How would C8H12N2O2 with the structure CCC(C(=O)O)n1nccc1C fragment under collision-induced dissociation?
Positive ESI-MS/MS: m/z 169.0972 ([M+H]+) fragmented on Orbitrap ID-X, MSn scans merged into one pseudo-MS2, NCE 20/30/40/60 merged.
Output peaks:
dominant, 30-100%: 123.0916 [C7H11N2+] | intermediate, 5-30%: 95.0603 [C5H7N2+], 83.0603 [C4H7N2+], 169.0972 [C8H13N2O2+], 42.0338, 95.0239 [C4H3N2O+] | minor, 0-5%: 67.0416, 80.0494 [C5H6N+], 82.0650, 41.0386 [C3H5+], 56.0494, 127.0501 [C5H7N2O2+]
